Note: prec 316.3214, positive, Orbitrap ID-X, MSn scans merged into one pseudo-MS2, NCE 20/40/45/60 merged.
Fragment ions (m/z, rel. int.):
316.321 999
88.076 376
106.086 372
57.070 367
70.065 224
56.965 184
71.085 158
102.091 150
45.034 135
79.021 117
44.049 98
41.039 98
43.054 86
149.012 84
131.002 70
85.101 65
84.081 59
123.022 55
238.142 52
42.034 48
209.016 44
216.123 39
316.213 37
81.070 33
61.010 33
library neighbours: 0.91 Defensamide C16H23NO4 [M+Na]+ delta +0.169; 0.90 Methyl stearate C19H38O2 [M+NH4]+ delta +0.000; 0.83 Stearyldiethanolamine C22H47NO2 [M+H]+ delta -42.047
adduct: [M+NH4]+
candidate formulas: C19H38O2 (+1.3 ppm)
formula: C19H38O2
precursor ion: C19H42NO2+
fragments: 71.085 C5H11+, 57.070 C4H9+, 45.034 C2H5O+
rdbe: 1
class: Fatty Acyls / Fatty acids and conjugates
np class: Fatty acids / Fatty Acids and Conjugates / Unsaturated fatty acids
groups: carboxylic acid; long alkyl chain
smiles: C(CCC)CCCCCCCCCCCCCCC(=O)O
name: Nonadecanoic acid
reported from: Allium sativum, Allium cepa
